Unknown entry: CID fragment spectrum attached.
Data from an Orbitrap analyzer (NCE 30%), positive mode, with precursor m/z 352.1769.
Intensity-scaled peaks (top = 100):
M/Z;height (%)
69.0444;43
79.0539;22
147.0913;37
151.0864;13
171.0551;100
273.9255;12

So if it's [M+H]+, the molecule itself is 352.1769 - 1.0073 = 351.1696 Da.
Taking C19H21N5O2 from the 21 candidates at 5 ppm (+0.3 ppm error, RDBE 12).
Given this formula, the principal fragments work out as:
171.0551 C10H7N2O+, loss of C9H15N3O
151.0864 C8H11N2O+, loss of C11H11N3O
147.0913 C9H11N2+, loss of C10H11N3O2
79.0539 C6H7+, loss of C13H15N5O2
69.0444 C3H5N2+, loss of C16H17N3O2
Formula C19H21N5O2 - structure O=C(NC1CC(Cn2cccn2)CC1O)c1cccc(-c2ccn[nH]2)c1.
